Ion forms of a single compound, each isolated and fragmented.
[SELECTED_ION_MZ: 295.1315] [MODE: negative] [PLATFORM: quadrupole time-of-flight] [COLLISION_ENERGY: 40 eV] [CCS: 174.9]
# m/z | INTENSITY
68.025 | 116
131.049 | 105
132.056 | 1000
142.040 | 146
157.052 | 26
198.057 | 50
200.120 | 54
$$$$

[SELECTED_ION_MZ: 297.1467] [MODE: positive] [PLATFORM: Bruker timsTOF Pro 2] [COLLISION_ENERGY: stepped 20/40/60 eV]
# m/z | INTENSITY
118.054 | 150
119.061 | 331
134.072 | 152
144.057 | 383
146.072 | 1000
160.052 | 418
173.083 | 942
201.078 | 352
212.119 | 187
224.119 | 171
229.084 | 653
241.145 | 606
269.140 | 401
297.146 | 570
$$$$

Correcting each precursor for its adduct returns 296.1388 from 295.1315 as [M-H]-; 296.1394 from 297.1467 as [M+H]+.
Formula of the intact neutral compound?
C15H16N6O
Which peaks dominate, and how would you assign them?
from the [M-H]- precursor, 200.120 C12H14N3-, 142.040 C8H4N3-, 132.056 C7H6N3-, 68.025 C2H2N3-
Assigned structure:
O=C(Nc1nc2ccccc2n1C1CCCC1)c1c[nH]nn1
